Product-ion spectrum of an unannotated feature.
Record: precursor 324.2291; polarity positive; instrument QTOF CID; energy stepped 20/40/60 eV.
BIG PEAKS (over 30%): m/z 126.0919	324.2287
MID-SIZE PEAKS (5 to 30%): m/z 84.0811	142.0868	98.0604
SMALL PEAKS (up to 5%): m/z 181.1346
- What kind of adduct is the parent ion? [M+H]+
- Neutral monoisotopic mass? 323.2209
- Report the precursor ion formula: C17H30N3O3+
- Top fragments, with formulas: 181.1346 C10H17N2O+, 142.0868 C7H12NO2+, 126.0919 C7H12NO+, 98.0604 C5H8NO+, 84.0811 C5H10N+
- Note: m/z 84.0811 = C5H10N+
- What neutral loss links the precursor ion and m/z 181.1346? C7H13NO2
- Elemental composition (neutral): C17H29N3O3
- Note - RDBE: 5
- Anyone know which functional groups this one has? amide; lactam; alcohol; tertiary amine; pyrrolidine
- Please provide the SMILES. CC(=O)N(CC1CCCN1CC(O)CN1CCCC1=O)C1CC1
